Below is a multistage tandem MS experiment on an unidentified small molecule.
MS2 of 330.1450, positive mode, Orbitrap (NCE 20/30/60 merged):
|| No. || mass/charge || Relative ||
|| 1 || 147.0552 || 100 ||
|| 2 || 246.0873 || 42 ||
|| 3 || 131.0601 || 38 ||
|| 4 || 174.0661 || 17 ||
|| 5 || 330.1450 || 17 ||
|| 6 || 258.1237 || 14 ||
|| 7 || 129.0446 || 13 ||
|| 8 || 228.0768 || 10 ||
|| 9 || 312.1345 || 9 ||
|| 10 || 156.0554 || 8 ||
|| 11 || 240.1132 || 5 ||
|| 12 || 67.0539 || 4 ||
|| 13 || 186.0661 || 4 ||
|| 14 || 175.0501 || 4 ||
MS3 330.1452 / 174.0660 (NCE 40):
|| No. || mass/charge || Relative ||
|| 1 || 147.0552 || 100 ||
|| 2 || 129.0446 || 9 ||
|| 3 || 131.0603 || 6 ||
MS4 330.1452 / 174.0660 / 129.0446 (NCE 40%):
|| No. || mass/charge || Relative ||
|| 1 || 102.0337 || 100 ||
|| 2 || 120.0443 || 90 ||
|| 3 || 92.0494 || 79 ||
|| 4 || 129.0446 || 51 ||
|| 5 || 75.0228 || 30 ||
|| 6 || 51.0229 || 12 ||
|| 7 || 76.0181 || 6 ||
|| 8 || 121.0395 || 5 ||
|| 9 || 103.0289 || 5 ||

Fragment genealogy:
C17H20N3O4+, minus C8H12O3 gives C9H8N3O+, minus CH3NO gives C8H5N2+
ADDUCT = [M+H]+
FORMULA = C17H19N3O4
SMILES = O=C(O)CCN(C(=O)c1nccc2cccnc12)C1CCOCC1
